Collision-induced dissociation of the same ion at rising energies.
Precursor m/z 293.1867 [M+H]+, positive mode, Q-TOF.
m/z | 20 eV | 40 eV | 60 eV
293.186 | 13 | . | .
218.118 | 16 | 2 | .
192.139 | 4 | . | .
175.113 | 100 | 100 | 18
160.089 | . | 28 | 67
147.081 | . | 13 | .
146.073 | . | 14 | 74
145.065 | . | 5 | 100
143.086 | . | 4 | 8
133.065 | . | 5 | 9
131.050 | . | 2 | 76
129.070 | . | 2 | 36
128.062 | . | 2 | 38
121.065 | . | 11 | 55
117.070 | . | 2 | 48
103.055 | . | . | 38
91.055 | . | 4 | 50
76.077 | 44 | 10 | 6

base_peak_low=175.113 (C12H15O+); base_peak_high=145.065 (C10H9O+)
Exercise: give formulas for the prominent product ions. 218.118 C13H16NO2+, 175.113 C12H15O+, 160.089 C11H12O+, 147.081 C10H11O+, 146.073 C10H10O+, 145.065 C10H9O+, 131.050 C9H7O+, 129.070 C10H9+
Which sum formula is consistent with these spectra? C16H24N2O3
Annotation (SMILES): COc1ccc2c(c1)CCCC2CNC(=O)NC(C)CO
